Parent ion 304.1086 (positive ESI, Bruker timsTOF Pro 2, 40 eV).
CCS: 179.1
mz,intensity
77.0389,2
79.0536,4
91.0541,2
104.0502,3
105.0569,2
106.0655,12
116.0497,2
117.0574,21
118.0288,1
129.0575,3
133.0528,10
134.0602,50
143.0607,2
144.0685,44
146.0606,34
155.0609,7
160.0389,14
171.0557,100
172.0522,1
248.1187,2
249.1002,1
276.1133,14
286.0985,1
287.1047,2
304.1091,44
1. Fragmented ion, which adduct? [M+H]+
2. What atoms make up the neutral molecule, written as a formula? C18H13N3O2
3. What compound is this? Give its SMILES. Cc1ccc2oc(C(=O)Nc3cccc4cnccc34)cc2n1
